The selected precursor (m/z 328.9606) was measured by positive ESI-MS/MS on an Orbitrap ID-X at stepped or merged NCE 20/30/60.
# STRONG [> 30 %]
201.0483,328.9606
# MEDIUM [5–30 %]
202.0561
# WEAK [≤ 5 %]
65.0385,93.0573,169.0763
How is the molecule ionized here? [M+H]+. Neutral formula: C11H9IN2S. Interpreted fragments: 202.0561 C11H10N2S+; 201.0483 C11H9N2S+. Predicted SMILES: Cc1ccc(Sc2ncccc2I)nc1.
